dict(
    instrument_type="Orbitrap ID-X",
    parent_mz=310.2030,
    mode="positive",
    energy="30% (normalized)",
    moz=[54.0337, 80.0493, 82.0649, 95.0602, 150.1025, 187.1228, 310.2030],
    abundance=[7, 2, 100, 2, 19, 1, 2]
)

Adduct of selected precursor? [M+H]+
Propose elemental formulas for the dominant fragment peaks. 150.1025 C8H12N3+; 82.0649 C5H8N+; 54.0337 C3H4N+
Q: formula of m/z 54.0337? C3H4N+
Best-fit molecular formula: C18H23N5
Structure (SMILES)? CC(C)c1nc2ccccc2n1C1CN(CCn2cccn2)C1
